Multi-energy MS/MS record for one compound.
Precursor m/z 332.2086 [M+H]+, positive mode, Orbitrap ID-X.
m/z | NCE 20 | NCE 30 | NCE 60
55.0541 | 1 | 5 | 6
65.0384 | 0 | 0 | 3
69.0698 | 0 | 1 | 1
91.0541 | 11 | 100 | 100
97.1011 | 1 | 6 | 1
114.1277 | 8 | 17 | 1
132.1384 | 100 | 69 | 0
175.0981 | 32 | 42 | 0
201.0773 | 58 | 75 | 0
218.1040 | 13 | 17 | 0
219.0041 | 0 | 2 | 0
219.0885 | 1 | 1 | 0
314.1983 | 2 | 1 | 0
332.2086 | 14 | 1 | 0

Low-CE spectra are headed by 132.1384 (C7H18NO+); high-CE spectra are headed by 91.0541 (C7H7+).
Main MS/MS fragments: 218.1040 C10H12N5O+; 201.0773 C10H9N4O+; 175.0981 C9H11N4+; 132.1384 C7H18NO+; 114.1277 C7H16N+; 91.0541 C7H7+. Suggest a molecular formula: C17H25N5O2. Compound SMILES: c1ccc(Cn2cnc(NC(=O)NCC(CC)(CC)CO)n2)cc1.
